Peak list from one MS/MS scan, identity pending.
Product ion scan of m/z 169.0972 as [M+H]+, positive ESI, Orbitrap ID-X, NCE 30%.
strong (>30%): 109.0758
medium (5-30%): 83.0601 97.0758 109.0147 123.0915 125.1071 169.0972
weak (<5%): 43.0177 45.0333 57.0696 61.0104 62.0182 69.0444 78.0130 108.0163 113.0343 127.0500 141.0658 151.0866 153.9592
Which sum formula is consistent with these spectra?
C8H12N2O2
Deduced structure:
CC(CC(=O)O)c1cnn(C)c1
